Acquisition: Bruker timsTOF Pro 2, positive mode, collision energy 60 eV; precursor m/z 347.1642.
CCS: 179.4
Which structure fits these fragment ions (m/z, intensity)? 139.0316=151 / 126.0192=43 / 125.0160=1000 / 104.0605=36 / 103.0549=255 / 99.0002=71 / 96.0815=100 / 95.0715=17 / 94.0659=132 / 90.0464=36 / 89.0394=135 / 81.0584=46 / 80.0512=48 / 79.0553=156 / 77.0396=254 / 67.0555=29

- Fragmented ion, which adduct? [M+H]+
- Determine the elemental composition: C18H23ClN4O
- Report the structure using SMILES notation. c12[nH]nnc1CC(C(=O)NCC(C)(C)Cc1cccc(Cl)c1)CC2
